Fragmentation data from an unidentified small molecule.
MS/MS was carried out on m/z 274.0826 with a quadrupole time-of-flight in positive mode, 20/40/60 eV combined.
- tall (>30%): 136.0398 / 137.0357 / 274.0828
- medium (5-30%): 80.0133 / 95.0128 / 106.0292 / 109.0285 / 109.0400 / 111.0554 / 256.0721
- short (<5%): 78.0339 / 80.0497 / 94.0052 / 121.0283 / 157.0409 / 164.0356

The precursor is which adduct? [M+H]+. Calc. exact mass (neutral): 273.0750. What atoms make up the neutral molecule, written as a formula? C13H11N3O4. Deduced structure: Cn1nc(C(=O)Nc2ccc3c(c2)OCO3)ccc1=O. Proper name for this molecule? N-(1,3-dioxaindan-5-yl)-1-methyl-6-oxo-1,6-dihydropyridazine-3-carboxamide.
